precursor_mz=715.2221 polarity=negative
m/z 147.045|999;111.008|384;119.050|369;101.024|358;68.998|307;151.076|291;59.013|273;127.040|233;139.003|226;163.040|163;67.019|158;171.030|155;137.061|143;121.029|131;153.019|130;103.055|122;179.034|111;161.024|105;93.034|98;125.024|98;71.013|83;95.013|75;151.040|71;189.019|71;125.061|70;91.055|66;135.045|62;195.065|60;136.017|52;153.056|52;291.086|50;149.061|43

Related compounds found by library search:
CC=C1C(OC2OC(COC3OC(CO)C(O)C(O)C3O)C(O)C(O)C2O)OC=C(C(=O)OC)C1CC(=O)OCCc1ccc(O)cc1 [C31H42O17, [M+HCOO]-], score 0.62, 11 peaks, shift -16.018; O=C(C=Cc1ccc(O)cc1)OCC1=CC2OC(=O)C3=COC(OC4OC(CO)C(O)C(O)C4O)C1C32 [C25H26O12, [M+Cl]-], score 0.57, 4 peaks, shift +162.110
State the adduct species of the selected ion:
[M+HCOO]-
Provide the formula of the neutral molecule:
C34H38O14
To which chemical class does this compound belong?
Lipids and lipid-like molecules > Prenol lipids > Terpene glycosides
Does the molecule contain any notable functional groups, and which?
ester; phenol; alcohol; methoxy; glycoside; benzene ring
Please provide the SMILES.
COC(=O)C1=COC(OC2OC(CO)C(O)C(O)C2O)C(=CCOC(=O)C=Cc2ccccc2)C1CC(=O)OCCc1ccc(O)cc1
Which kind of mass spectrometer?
Orbitrap ID-X
Which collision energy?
60% (normalized)
